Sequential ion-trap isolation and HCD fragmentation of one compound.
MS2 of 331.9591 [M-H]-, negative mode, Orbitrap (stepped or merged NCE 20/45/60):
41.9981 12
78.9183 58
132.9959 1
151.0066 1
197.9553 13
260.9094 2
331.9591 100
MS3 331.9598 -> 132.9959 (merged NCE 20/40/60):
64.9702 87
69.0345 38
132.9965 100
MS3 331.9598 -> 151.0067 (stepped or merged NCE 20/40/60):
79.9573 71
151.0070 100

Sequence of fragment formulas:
C11H11BrNO4S- -(C7H6BrNO)-> C4H5O3S-
1. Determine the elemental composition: C11H12BrNO4S
2. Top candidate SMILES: S(=O)(=O)(NC(=O)c1ccc(Br)cc1)C1CCOC1
